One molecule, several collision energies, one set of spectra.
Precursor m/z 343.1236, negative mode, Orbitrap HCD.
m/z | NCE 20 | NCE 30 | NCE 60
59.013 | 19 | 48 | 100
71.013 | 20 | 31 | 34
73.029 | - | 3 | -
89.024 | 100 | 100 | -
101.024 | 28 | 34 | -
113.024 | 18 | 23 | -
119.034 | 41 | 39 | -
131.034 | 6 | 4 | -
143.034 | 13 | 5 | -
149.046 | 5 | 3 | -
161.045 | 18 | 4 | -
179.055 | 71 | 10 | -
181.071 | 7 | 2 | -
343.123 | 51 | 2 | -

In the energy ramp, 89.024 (C3H5O3-) starts as the base peak and 59.013 (C2H3O2-) ends as it.
How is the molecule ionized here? [M-H]-. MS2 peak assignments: 179.055 C6H11O6-, 161.045 C6H9O5-, 143.034 C6H7O4-, 119.034 C4H7O4-, 113.024 C5H5O3-, 101.024 C4H5O3-, 89.024 C3H5O3-, 71.013 C3H3O2-. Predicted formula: C12H24O11. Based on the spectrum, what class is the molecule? Lipids and lipid-like molecules > Fatty Acyls > Fatty acyl glycosides. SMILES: OCC(O)C(O)C(OC1OC(CO)C(O)C(O)C1O)C(O)CO.
